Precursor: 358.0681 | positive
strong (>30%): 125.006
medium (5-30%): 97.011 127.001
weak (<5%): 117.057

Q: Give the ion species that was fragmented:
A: [M+H]+
Q: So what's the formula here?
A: C17H15N3O2S2
Q: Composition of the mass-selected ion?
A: C17H16N3O2S2+
Q: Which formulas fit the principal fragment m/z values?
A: 125.006 C6H5OS+; 97.011 C5H5S+
Q: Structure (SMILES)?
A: CC(=O)Nc1ccc(-c2csc(NC(=O)c3ccc(C)s3)n2)cc1
Q: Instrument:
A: Bruker timsTOF Pro 2
Q: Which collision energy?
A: 60 eV
Q: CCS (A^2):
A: 191.0
